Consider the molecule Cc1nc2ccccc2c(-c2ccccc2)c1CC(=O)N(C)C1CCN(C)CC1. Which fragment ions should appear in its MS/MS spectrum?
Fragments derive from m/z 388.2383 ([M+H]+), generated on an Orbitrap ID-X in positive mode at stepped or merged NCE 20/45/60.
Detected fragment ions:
m/z (Th): 55.0542 70.0649 98.0962 217.0887 231.1043 232.1121 260.1070 388.2383
Abundance: 16 20 100 16 9 39 20 50
annotation: [C4H7+] [C4H8N+] [C6H12N+] [C16H11N+] [C17H13N+] [C17H14N+] [C18H14NO+] [C25H30N3O+]
